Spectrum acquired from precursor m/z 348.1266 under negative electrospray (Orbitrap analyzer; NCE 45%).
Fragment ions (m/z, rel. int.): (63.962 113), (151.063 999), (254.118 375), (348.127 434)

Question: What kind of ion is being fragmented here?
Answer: [M-H]-
Question: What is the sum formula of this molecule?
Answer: C18H23NO4S
Question: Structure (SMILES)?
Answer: COc1cc(NS(=O)(=O)c2c(C)c(C)cc(C)c2C)cc(OC)c1
